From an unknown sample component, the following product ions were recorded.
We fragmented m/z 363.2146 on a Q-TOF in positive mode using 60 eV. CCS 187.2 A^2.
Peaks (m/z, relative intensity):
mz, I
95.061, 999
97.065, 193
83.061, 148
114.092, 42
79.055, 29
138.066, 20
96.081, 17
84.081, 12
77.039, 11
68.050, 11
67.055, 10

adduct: [M+H]+
fragments: 97.065 C6H9O+, 95.061 C5H7N2+, 83.061 C4H7N2+
formula: C17H26N6O3
rdbe: 8
smiles: Cc1n[nH]cc1CNC(=O)NC(c1nc(C(C)C)no1)C1CCOCC1
